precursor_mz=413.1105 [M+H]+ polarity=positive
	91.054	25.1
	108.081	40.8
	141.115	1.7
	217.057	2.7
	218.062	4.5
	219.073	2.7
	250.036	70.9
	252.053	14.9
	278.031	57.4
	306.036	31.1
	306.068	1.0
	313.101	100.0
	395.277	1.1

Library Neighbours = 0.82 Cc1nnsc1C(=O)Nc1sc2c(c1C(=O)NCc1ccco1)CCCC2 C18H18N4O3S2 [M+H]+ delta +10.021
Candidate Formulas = C20H20N4O2S2 (+1.1 ppm), C15H24O11S (-1.7 ppm), C11H20F4N4O6S (-1.8 ppm), C14H22ClF5N2O2S (+5.2 ppm); 243 CHNOPSFCl formulas within 10 ppm
Formula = C20H20N4O2S2
Fragments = 313.101 C17H17N2O2S+; 306.036 C13H12N3O2S2+; 108.081 C7H10N+; 91.054 C7H7+
Diagnostic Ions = 91.054 = benzyl/tropylium
Smiles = Cc1nnsc1C(=O)Nc1sc2c(c1C(=O)NCc1ccccc1)CCCC2
Instrument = Bruker timsTOF Pro 2
Collision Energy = 20 eV
Ccs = 202.4
